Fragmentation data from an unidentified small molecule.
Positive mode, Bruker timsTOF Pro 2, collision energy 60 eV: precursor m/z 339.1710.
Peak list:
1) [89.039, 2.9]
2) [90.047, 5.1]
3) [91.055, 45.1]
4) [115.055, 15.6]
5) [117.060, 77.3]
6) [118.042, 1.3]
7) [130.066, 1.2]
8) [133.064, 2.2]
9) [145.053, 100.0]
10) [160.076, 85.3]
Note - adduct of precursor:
[M+H]+
Precursor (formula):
C20H23N2O3+
Formula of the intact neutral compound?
C20H22N2O3
What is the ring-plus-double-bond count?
11
Molecule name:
N-(2-hydroxy-3-phenylpropyl)-2-(5-methoxy-1H-indol-3-yl)acetamide
Best-matching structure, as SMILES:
COc1ccc2[nH]cc(CC(=O)NCC(O)Cc3ccccc3)c2c1
